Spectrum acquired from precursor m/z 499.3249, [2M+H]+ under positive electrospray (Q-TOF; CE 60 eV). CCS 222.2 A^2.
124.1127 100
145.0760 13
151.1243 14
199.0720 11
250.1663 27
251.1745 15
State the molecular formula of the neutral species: C12H19N5O
Key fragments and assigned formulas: 250.1663 C12H20N5O+; 151.1243 C9H15N2+; 124.1127 C8H14N+
Detected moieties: amide; secondary amine; pyrrolidine
Putative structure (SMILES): O=C(NCc1c[nH]nn1)C12CCCCC1NCC2
